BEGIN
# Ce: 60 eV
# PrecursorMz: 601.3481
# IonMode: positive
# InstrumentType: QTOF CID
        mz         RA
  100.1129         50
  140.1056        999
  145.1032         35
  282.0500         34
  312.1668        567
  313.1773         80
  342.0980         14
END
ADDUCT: [2M+Na]+
FORMULA: C16H23N3O2
SMILES: CCN(CC(C)(C)O)C(=O)NC(C)c1cccc(C#N)c1
